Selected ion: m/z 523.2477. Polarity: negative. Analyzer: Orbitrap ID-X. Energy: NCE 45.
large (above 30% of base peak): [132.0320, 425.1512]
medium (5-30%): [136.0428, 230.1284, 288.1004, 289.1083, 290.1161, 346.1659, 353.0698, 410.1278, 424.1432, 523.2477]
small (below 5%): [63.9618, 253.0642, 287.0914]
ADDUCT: [M-H]-
FORMULA: C27H36N6O3S
PRECURSOR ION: C27H35N6O3S-
CLASS: Benzenesulfonamides
SMILES: N1(CCOc2ccc(Nc3ncc(C)c(Nc4cccc(S(=O)(=O)NC(C)(C)C)c4)n3)cc2)CCCC1
NAME: Fedratinib
